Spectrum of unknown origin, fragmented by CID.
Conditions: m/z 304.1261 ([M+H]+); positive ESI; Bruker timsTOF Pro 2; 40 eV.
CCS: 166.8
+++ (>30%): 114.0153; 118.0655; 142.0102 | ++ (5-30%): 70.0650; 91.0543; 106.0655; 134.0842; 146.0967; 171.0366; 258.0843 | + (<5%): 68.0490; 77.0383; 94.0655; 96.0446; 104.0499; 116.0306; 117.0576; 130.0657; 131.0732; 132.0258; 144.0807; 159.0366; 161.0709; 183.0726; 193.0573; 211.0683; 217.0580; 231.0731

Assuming [M+H]+, subtracting the adduct gives 304.1261 - 1.0073 = 303.1188 Da for the neutral.
formula_candidates=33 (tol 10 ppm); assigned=C16H15F2N3O; error=+1.7 ppm; rdbe=10
Fragment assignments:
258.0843 C14H10F2N3+, loss of C2H6O
146.0967 C10H12N+, loss of C6H4F2N2O
142.0102 C6H2F2NO+, loss of C10H14N2
118.0655 C8H8N+, loss of C8H8F2N2O
114.0153 C5H2F2N+, loss of C11H14N2O
106.0655 C7H8N+, loss of C9H8F2N2O
70.0650 C4H8N+, loss of C12H8F2N2O; pyrrolinium (proline/pyrrolidine immonium)
Parts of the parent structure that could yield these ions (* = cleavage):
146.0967 *CCC(C*)Nc1ccccc1
142.0102 *C(=O)c1ncc(F)cc1F
114.0153 *c1ncc(F)cc1F
106.0655 *C(*)Nc1ccccc1
Hit: 1-(3,5-difluoropyridine-2-carbonyl)-N-phenylpyrrolidin-3-amine, C16H15F2N3O, O=C(c1ncc(F)cc1F)N1CCC(Nc2ccccc2)C1
